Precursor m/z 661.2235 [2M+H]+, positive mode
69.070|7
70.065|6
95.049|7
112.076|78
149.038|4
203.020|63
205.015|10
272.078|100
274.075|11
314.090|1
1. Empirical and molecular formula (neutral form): C14H22N2O3S2
2. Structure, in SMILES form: CC(C)(C)c1ccc(S(=O)(=O)NC2(CC(N)=O)CCC2)s1
3. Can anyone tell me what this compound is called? 2-[1-(5-tert-butylthiophene-2-sulfonamido)cyclobutyl]acetamide
4. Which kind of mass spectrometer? Bruker timsTOF Pro 2
5. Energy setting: 60 eV
6. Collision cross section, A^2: 245.5
